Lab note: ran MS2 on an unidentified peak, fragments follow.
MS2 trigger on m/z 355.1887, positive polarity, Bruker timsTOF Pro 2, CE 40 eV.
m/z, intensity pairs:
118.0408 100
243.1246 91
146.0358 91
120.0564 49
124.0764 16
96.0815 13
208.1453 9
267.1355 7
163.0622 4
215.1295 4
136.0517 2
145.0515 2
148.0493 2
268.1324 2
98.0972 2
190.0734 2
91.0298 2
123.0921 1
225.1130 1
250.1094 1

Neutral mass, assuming [M+H]+: 355.1887 - 1.0073 = 354.1814 Da.
10 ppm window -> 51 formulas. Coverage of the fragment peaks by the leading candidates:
C15H23FN6O3 -0.4 ppm, 98%
C18H22N6O2 +2.8 ppm, 100%
C17H26N2O6 +6.6 ppm, 99%
Record: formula C18H22N6O2; mass accuracy +2.8 ppm; RDBE 11; chosen by fragment support.
Diagnostic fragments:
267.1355 C14H15N6+, loss of C4H8O2
243.1246 C13H15N4O+, loss of C5H8N2O
208.1453 C11H18N3O+, loss of C7H5N3O
163.0622 C7H7N4O+, loss of C11H16N2O
146.0358 C7H4N3O+, loss of C11H19N3O
124.0764 C7H10NO+, loss of C11H13N5O
120.0564 C6H6N3+, loss of C12H17N3O2
118.0408 C6H4N3+, loss of C12H19N3O2
96.0815 C6H10N+, loss of C12H13N5O2
What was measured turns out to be CC(C)c1nc(C2CCCCCN2C(=O)c2nccn3ccnc23)no1, i.e. C18H22N6O2.
